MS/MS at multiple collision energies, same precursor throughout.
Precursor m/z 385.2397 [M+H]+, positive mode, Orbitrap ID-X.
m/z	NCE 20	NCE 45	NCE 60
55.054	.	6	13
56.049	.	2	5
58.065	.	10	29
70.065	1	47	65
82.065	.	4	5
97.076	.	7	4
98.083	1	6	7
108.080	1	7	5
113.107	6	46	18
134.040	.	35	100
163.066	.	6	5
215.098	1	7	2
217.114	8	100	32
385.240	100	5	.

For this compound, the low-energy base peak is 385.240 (C22H30FN4O+) and the high-energy base peak is 134.040 (C8H5FN+).
Main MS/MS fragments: 217.114 C13H14FN2+, 134.040 C8H5FN+, 113.107 C6H13N2+, 70.065 C4H8N+, 58.065 C3H8N+, 55.054 C4H7+. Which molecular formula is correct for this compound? C22H29FN4O. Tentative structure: CN1CCN(CC#CCOC2CCN(Cc3ccc(C#N)cc3F)CC2)CC1.
